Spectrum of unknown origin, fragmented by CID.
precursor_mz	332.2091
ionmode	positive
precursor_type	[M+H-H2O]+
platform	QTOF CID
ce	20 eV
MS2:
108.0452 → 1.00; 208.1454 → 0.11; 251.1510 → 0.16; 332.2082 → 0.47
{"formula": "C17H27N5O3", "smiles": "CC(=O)N1CC(C(=O)NC2CCCCC2Cc2nn(C)c(=O)n2C)C1"}
